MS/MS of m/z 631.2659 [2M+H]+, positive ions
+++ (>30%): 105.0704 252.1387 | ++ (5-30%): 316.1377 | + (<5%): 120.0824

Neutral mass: 315.1293
Formula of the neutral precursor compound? C18H21NO2S
What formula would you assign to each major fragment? 316.1377 C18H22NO2S+, 252.1387 C17H18NO+, 120.0824 C8H10N+, 105.0704 C8H9+
Substructures: amide; benzene ring
Predicted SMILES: c1ccc(CS(C)=O)c(C)c1NC(=O)Cc1ccc(C)cc1
Which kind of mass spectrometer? Bruker timsTOF Pro 2
Collision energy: 40 eV
CCS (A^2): 245.2
